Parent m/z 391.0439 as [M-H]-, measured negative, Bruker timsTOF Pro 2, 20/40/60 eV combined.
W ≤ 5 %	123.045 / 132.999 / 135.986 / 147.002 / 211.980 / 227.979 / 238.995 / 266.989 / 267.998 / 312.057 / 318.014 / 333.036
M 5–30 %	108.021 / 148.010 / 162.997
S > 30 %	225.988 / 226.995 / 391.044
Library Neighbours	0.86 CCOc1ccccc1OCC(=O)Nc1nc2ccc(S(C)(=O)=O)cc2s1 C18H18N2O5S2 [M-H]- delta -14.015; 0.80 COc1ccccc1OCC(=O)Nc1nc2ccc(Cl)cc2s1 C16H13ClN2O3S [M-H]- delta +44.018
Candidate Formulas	C12H17ClF3N2O5P (-1.0 ppm), C17H16N2O5S2 (+2.8 ppm), C11H11F6N4O3P (+9.9 ppm); 231 CHNOPSFCl formulas within 10 ppm
Formula	C17H16N2O5S2
Fragments	312.057 C16H12N2O3S-; 226.995 C8H7N2O2S2-; 148.010 C7H4N2S-; 123.045 C7H7O2-; 108.021 C6H4O2-
Smiles	COc1ccccc1OCC(=O)Nc1nc2ccc(S(C)(=O)=O)cc2s1
